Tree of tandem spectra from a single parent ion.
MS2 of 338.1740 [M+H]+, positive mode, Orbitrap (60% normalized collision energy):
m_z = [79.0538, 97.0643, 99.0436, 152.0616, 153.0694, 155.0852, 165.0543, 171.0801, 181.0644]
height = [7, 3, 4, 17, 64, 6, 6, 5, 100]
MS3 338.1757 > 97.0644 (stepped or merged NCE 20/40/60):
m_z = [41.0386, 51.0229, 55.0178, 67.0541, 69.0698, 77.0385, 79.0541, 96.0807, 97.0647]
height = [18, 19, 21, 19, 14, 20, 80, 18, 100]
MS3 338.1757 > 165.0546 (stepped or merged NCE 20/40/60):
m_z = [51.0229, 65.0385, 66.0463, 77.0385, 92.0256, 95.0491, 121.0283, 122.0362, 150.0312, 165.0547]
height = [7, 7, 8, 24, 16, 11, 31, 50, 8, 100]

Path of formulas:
C21H24NO3+ -(C15H15NO2)-> C6H9O+
C21H24NO3+ -(C12H15N)-> C9H9O3+
Q: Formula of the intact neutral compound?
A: C21H23NO3
Q: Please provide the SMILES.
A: O=C(NC1CCC2OCCOC2C1)c1ccc(-c2ccccc2)cc1
